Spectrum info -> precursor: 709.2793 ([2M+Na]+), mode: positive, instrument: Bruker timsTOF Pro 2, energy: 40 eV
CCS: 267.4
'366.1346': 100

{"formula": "C17H18FN5O2"}
